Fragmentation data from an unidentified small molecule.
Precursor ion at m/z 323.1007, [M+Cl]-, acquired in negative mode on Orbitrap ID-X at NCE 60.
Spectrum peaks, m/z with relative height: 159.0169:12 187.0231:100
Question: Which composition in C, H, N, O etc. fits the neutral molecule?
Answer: C11H15F3N6
Question: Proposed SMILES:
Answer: CCN(C)CCNc1ccc2nnc(C(F)(F)F)n2n1
